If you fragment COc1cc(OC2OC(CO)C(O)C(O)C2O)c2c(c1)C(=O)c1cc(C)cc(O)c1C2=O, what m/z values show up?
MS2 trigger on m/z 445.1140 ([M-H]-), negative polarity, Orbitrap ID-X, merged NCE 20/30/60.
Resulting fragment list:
peak_mz,I(rel),assignment
113.024,0.03,C5H5O3-
240.043,0.71,C14H8O4-
268.037,0.03,C15H8O5-
283.061,1.00,C16H11O5-
292.038,0.04,C17H8O5-
297.077,0.03,C17H13O5-
307.061,0.05,C18H11O5-
325.072,0.04,C18H13O6-
